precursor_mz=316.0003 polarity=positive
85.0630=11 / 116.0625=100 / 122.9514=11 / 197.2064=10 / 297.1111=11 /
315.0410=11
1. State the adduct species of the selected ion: [M+H-H2O]+
2. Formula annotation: C12H16BrNO3S
3. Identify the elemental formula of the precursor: C12H15BrNO2S+
4. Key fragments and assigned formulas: 116.0625 C9H8+
5. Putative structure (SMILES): CC(O)CNS(=O)(=O)C1CC1c1ccccc1Br
6. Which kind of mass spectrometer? Bruker timsTOF Pro 2
7. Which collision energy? 20/40/60 eV combined
8. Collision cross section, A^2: 160.8
